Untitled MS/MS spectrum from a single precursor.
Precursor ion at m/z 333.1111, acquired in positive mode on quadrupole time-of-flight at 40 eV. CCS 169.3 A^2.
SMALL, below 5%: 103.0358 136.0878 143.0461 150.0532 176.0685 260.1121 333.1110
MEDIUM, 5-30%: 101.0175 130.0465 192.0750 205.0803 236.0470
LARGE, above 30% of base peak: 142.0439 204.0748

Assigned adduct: [M+H]+. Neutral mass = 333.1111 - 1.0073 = 332.1038 Da.
My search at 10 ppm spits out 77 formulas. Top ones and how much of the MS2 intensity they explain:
C13H20N2O6S -1.2 ppm, 99%
C9H16F4N6OS -1.3 ppm, 100%
C12H15F3N6S +2.2 ppm, 100%
C14H21FN2O2S2 +2.9 ppm, 97%
C10H17F4N4O2P +3.9 ppm, 100%
The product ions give C12H15F3N6S and C9H16F4N6OS the same support; formula: C12H15F3N6S (+2.2 ppm, RDBE 7).
Here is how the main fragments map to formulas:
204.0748 C8H9F3N3+, loss of C4H7N3S
192.0750 C7H9F3N3+, loss of C5H7N3S
142.0439 C5H8N3S+, loss of C7H8F3N3
136.0878 C7H10N3+, loss of C5H6F3N3S
101.0175 C3H5N2S+, loss of C9H11F3N4
Substructures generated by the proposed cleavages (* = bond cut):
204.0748 *Cc1nnc2n1CC(C(F)(F)F)CC2
192.0750 *c1nnc2n1CC(C(F)(F)F)CC2
142.0439 *CN(C)c1nc(C)ns1
136.0878 *Cc1nnc2n1CC(*)CC2
Match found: C12H15F3N6S / Cc1nsc(N(C)Cc2nnc3n2CC(C(F)(F)F)CC3)n1
